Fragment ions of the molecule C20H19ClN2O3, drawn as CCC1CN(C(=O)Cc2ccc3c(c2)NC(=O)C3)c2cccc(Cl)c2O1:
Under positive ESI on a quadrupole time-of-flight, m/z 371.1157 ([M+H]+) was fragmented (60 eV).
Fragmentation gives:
≤ 5 %: 108.045 [C6H6NO+] / 109.053 / 119.050 [C8H7O+] / 129.011 [C6H6ClO+] / 148.076 [C9H10NO+]
5–30 %: 77.040 [C6H5+] / 91.055 [C7H7+] / 103.055 [C8H7+] / 117.058 [C8H7N+] / 118.066 [C8H8N+] / 120.045 [C7H6NO+] / 128.051 [C9H6N+] / 154.006 [C7H5ClNO+] / 156.021 [C7H7ClNO+] / 163.100
> 30 %: 146.061 [C9H8NO+]
